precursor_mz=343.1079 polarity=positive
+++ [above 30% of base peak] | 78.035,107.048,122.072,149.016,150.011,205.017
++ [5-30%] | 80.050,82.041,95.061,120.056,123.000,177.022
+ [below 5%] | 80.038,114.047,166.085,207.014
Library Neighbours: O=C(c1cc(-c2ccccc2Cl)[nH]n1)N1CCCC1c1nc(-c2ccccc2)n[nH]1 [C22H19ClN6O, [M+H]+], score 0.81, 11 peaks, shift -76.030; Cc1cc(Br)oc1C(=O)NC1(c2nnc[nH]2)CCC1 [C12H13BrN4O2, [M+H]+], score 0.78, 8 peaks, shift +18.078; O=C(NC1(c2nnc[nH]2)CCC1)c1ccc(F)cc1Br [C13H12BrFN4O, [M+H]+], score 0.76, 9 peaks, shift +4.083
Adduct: [M+H]+
Candidate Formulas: C10H16F6N2O4 (-2.3 ppm), C16H15ClN6O (+3.0 ppm), C11H17F3N4O3S (+9.6 ppm); 89 CHNOPSFCl formulas within 10 ppm
Formula: C16H15ClN6O
Name: 5-(2-chlorophenyl)-N-[1-(4H-1,2,4-triazol-3-yl)cyclobutyl]-1H-pyrazole-3-carboxamide
Smiles: O=C(NC1(c2nnc[nH]2)CCC1)c1cc(-c2ccccc2Cl)[nH]n1
Instrument: Bruker timsTOF Pro 2
Collision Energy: 60 eV
Ccs: 184.1
